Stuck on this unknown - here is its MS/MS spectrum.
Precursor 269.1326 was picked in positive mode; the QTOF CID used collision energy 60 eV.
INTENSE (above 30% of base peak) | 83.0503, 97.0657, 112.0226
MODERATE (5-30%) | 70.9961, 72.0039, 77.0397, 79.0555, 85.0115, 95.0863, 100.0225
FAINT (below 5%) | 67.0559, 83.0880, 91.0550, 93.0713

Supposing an [M+H]+ ion, M works out to 269.1326 - 1.0073 = 268.1253 Da.
formula_candidates=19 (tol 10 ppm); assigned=C13H20N2O2S; error=+2.9 ppm; rdbe=5
Sub-formulas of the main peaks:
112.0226 C5H6NS+, loss of C8H15NO2
100.0225 C4H6NS+, loss of C9H15NO2
97.0657 C6H9O+, loss of C7H12N2OS
95.0863 C7H11+, loss of C6H10N2O2S
83.0503 C5H7O+, loss of C8H14N2OS
79.0555 C6H7+, loss of C7H14N2O2S
77.0397 C6H5+, loss of C7H16N2O2S
Fragmentation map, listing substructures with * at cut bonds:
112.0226 *Cc1nc(C)cs1
100.0225 *c1nc(C)cs1
97.0657 *C(*)C1CCOCC1
83.0503 *C1CCOCC1
Output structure Cc1csc(CNC(=O)C(C)C2CCOCC2)n1, formula C13H20N2O2S.
